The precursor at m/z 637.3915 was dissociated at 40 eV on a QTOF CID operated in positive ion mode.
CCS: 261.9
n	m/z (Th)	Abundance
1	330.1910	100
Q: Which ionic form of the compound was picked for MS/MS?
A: [2M+Na]+
Q: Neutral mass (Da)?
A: 307.2008
Q: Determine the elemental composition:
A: C15H25N5O2
